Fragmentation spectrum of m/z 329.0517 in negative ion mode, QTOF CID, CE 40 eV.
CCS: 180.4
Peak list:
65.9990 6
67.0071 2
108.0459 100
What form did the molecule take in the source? [M-H]-
Precursor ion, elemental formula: C15H10FN4O2S-
Write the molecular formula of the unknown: C15H11FN4O2S
Connectivity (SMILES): O=C(Nc1nc(-c2ccc(F)cc2)ns1)c1cc(C2CC2)on1
